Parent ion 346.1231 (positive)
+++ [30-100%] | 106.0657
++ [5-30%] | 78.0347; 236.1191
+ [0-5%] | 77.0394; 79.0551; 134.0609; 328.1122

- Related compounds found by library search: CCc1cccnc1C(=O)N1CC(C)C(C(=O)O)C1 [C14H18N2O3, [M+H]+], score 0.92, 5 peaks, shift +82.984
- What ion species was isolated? [M+H]+
- Molecular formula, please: C17H19N3O3S
- Assign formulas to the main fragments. 236.1191 C15H14N3+, 106.0657 C7H8N+, 78.0347 C5H4N+
- Which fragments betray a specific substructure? 77.0394 = phenyl
- Predicted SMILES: CCc1cccnc1C(=O)Nc1cccc(N2CCCS2(=O)=O)c1
- Instrument: Bruker timsTOF Pro 2
- Collision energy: 40 eV
